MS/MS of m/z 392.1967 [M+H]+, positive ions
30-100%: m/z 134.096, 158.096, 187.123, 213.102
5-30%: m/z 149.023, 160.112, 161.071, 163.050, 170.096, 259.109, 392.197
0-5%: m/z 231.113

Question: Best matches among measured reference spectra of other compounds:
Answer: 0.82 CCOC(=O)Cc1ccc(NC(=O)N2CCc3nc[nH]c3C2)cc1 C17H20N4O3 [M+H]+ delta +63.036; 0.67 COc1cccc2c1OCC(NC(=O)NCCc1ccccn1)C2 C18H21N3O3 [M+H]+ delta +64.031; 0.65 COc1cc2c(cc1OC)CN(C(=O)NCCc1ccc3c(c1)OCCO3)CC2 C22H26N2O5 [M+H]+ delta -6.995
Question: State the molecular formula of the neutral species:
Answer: C23H25N3O3
Question: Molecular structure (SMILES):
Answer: CCOC(=O)Cc1ccc(NC(=O)N2CCc3cn(C)c4cccc(c34)C2)cc1
Question: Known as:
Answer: ETHYL 2-(4-{[(1-METHYL-1,3,4,6-TETRAHYDRO-5H-AZEPINO[5,4,3-CD]INDOL-5-YL)CARBONYL]AMINO}PHENYL)ACETATE
Question: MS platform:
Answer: Orbitrap ID-X
Question: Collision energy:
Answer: NCE 30%
